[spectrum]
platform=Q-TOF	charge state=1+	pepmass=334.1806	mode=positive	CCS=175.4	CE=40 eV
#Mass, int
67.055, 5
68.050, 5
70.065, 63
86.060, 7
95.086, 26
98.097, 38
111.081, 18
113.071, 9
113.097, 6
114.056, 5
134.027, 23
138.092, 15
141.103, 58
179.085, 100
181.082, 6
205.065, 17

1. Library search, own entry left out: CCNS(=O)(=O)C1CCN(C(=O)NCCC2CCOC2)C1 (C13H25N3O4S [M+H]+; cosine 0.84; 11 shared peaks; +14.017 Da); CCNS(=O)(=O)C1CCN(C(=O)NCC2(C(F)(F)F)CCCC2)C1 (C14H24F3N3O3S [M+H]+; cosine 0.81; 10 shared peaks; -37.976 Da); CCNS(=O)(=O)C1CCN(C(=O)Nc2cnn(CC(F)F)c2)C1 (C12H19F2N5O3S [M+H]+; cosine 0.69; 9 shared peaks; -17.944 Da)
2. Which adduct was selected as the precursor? [M+H]+
3. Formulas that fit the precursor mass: C16H29Cl2N3 (-1.6 ppm), C14H27N3O4S (+3.3 ppm), C17H23F4NO (+5.2 ppm), C17H21F2N5 (-9.5 ppm); 33 CHNOPSFCl formulas within 10 ppm
4. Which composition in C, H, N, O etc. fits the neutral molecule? C14H27N3O4S
5. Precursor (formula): C14H28N3O4S+
6. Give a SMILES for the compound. CCNS(=O)(=O)C1CCN(C(=O)NCCC2CCCCO2)C1
